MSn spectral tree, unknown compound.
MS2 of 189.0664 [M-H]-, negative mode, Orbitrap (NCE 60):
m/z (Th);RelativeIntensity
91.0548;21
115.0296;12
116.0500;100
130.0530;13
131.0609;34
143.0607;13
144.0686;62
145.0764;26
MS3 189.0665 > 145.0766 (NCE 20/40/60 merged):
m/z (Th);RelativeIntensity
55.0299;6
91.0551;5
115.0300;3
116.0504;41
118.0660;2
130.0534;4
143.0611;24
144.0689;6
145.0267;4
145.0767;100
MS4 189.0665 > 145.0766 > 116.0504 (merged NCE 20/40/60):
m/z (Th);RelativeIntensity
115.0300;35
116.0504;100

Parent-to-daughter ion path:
C10H9N2O2- -(CO2)-> C9H9N2- -(CH3N)-> C8H6N-
{"formula": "C10H10N2O2", "smiles": "Cc1ccc2c(c1)ncn2CC(=O)O"}
